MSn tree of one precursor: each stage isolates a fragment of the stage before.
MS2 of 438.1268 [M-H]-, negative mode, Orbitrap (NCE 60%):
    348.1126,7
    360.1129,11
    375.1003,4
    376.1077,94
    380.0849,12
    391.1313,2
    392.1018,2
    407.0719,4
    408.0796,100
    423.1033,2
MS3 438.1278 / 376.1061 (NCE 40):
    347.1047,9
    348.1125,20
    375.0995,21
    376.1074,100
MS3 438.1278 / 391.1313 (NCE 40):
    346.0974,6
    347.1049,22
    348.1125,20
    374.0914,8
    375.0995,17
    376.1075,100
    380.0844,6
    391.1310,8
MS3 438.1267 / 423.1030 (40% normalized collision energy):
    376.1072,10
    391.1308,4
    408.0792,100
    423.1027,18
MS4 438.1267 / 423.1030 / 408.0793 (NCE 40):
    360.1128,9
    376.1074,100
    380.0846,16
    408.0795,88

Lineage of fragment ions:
C26H20N3O2S-, minus CH4NO2 gives C25H16N2S-
C26H20N3O2S-, minus CH3S gives C25H17N3O2-
C26H20N3O2S-, minus CH3 gives C25H17N3O2S-, minus CH3 gives C24H14N3O2S-
1. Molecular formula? C26H21N3O2S
2. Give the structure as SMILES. COc1ccc2cc(-c3nc(-c4ccc([S+](C)[O-])cc4)[nH]c3-c3ccncc3)ccc2c1
